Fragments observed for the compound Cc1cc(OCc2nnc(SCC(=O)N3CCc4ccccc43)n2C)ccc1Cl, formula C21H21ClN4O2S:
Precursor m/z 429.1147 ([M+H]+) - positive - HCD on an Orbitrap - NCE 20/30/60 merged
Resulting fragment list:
peak_mz = 55.0414; 60.0025; 97.0631; 118.0647; 119.0726; 132.0804; 140.0273; 141.0352; 161.0832; 169.0302; 310.0410; 429.1146
rel. int. = 56; 81; 30; 60; 106; 73; 142; 95; 122; 754; 999; 125
assignment = C3H5N+; -; C4H7N3+; C8H8N+; C8H9N+; C9H10N+; C5H6N3S+; C5H7N3S+; -; -; C13H13ClN3O2S+; C21H22ClN4O2S+
